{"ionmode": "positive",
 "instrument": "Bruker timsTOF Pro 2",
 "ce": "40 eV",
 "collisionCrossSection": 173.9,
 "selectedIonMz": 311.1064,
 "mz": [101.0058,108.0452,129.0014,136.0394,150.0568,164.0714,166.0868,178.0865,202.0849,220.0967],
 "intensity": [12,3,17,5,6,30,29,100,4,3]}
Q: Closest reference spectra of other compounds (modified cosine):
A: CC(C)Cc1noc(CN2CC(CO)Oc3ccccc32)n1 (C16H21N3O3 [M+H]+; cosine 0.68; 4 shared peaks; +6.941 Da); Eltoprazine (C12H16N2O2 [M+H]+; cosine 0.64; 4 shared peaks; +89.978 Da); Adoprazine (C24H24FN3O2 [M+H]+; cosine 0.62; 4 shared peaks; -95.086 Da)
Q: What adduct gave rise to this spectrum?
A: [M+H]+
Q: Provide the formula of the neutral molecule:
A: C14H18N2O4S
Q: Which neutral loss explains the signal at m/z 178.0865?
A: C4H7NO2S
Q: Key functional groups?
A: amide; thioether; benzene ring
Q: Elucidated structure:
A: NC(=O)CSCCC(=O)Nc1ccc2c(c1)OCCCO2
